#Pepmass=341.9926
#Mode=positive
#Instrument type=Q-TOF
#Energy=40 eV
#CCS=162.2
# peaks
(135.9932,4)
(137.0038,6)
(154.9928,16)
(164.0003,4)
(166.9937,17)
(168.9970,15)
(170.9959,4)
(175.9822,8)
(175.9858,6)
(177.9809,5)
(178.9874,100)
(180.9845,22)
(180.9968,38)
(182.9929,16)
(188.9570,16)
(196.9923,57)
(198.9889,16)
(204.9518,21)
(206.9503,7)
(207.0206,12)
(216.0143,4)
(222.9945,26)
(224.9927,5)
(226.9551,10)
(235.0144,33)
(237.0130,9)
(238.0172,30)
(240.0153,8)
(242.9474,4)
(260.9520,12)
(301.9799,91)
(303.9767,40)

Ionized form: [M+H]+. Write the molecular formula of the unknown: C10H7ClF3N3O3S. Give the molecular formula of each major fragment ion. 301.9799 C10H6ClFN3O3S+; 226.9551 C7H3ClF3OS+; 204.9518 C7H3ClFO2S+; 178.9874 C7H3ClF3+. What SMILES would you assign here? Cc1nc(NS(=O)(=O)c2ccc(Cl)cc2C(F)(F)F)no1.
